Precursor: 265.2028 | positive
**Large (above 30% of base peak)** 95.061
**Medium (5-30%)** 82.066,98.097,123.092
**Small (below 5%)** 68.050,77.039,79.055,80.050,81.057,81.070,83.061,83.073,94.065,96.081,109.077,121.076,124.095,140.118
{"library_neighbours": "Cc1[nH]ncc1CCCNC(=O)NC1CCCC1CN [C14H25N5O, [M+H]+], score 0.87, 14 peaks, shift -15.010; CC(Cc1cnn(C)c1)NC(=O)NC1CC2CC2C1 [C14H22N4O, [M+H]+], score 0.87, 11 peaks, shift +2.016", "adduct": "[M+H]+", "formula": "C14H24N4O", "precursor_ion": "C14H25N4O+", "fragments": "123.092 C7H11N2+, 98.097 C6H12N+, 95.061 C5H7N2+", "groups": "amide, secondary amine, piperidine, pyrazole", "name": "(2R,3R)-2-methyl-N-[3-(5-methyl-1H-pyrazol-4-yl)propyl]piperidine-3-carboxamide", "smiles": "Cc1[nH]ncc1CCCNC(=O)C1CCCNC1C", "instrument": "Bruker timsTOF Pro 2", "collision_energy": "60 eV", "ccs": "162.8"}
